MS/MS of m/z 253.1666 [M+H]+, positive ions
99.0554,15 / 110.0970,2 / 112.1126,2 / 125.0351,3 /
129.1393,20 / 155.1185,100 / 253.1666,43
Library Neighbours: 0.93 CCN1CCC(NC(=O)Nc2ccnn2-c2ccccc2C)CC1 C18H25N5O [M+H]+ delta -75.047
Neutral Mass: 252.1586
Formula: C12H20N4O2
Fragments: 155.1185 C8H15N2O+; 129.1393 C7H17N2+; 99.0554 C4H7N2O+
Smiles: CCN1CCC(CNC(=O)Nc2cc(C)on2)C1
Instrument: Bruker timsTOF Pro 2
Collision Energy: 20 eV
Ccs: 156.5
